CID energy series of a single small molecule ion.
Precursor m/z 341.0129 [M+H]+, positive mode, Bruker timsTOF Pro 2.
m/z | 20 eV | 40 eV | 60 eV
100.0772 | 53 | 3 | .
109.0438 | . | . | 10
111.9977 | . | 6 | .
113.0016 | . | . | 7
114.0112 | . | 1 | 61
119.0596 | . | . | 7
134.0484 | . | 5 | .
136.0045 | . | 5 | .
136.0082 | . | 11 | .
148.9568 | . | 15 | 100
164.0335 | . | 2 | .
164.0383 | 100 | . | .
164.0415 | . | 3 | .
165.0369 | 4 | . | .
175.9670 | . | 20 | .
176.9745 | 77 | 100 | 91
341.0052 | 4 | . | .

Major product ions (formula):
175.9670 C6H4Cl2NO+, 164.0383 C5H10NO3S+, 136.0082 C3H6NO3S+, 114.0112 C5H5ClN+, 109.0438 C2H9N2OS+, 100.0772 C5H10NO+
Q: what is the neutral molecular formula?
C11H14Cl2N2O4S
Proposed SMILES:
O=S(=O)(Nc1cc(O)c(Cl)cc1Cl)N1CCCOCC1
